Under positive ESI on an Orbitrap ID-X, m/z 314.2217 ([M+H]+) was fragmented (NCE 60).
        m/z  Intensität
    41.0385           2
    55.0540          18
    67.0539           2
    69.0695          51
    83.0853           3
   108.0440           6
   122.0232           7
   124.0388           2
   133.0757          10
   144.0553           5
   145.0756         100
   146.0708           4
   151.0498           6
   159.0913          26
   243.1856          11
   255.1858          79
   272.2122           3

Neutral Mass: 313.2154
Fragments: 255.1858 C17H23N2+; 243.1856 C16H23N2+; 159.0913 C10H11N2+; 145.0756 C9H9N2+; 133.0757 C8H9N2+; 83.0853 C6H11+; 69.0695 C5H9+; 55.0540 C4H7+
Formula: C19H27N3O
Rdbe: 8
Groups: amide, benzene ring, imidazole
Smiles: CC(=O)NCCc1nc2ccccc2n1CCC1CCCCC1
